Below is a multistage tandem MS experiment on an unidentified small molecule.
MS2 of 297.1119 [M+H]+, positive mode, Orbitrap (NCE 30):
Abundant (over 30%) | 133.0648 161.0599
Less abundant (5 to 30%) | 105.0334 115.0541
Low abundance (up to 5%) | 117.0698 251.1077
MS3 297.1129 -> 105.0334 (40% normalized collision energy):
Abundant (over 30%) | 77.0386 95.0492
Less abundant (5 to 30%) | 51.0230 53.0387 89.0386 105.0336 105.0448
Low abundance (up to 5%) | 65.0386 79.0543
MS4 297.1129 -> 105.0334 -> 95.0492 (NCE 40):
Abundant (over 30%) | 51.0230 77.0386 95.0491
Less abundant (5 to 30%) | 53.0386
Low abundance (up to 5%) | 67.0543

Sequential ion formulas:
C18H17O4+ -(C11H12O3)-> C7H5O+
FORMULA: C18H16O4
NAME: Dalosirvat
SMILES: c12cc(C(=O)CCC(=O)c3ccccc3)ccc1OCCO2
